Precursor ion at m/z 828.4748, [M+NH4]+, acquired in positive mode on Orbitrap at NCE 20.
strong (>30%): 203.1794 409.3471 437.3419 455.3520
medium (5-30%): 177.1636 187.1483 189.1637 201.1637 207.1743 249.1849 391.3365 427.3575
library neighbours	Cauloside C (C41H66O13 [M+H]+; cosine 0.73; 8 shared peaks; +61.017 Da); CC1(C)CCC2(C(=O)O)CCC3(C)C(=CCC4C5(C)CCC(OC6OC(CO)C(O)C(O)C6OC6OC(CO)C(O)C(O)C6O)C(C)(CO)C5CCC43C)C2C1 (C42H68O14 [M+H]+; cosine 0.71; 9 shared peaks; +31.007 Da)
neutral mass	810.4402
formula	C42H66O15
rdbe	10
class	Lipids and lipid-like molecules > Prenol lipids > Terpene glycosides
np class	Terpenoids; Triterpenoids; Oleanane triterpenoids
groups	carboxylic acid, ester, alcohol, glycoside
smiles	C1(OC2OC(C(=O)O)C(O)C(O)C2O)C(O)CC2(C)C(CCC3(C)C2CC=C2C4CC(C)(C)CCC4(C(=O)OC4OC(CO)C(O)C(O)C4O)CCC23C)C1(C)C
reported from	Galium rivale
